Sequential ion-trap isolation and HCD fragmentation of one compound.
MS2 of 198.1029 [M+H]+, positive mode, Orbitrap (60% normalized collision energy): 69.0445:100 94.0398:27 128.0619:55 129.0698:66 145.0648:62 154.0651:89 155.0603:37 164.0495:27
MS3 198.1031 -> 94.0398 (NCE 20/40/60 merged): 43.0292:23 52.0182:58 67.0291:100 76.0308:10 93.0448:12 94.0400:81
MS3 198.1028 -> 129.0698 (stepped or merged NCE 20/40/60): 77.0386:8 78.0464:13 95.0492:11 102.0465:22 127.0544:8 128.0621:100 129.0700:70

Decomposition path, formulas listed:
C12H12N3+ -(C8H8)-> C4H4N3+
formula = C12H11N3
class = Benzene and substituted derivatives / Styrenes
smiles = Nc1nccc(C=Cc2ccccc2)n1
